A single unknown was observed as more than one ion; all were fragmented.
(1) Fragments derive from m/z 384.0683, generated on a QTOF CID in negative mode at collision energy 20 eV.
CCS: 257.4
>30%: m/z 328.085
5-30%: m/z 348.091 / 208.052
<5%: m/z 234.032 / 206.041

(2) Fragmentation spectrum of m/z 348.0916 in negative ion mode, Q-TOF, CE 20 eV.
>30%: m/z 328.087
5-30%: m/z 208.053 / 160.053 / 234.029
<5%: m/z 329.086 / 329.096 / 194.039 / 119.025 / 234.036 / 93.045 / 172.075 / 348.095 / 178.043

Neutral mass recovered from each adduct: 349.0989 from 384.0683 as [M+Cl]-, 349.0989 from 348.0916 as [M-H]-.
Formula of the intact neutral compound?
C17H17ClFN3O2
Label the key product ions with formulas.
from the [M-H]- precursor, 329.096 C17H16ClN3O2-; 328.087 C17H15ClN3O2-; 208.053 C11H11ClNO-; 119.025 C6H3N2O-
Q: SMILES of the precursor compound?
CC(C)(C(=O)NCC(=O)Nc1cccnc1)c1ccc(Cl)cc1F
